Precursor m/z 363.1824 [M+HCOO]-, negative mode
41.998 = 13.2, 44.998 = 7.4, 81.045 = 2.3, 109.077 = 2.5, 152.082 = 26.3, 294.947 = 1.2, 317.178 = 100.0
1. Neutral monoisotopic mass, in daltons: 318.1856
2. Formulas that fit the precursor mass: C10H20F2N10 (+0.5 ppm), C20H22N4 (-0.8 ppm), C17H23FN4O (-4.4 ppm); 10 CHNOPSFCl formulas within 5 ppm
3. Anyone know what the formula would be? C17H23FN4O
4. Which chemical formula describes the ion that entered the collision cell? C18H24FN4O3-
5. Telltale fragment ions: 41.998 = cyanate
6. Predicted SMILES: O=C(NCC(c1cccc(F)c1)N(C)C)c1cc(CCC)[nH]n1
7. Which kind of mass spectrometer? Orbitrap ID-X
8. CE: merged NCE 15/20/60
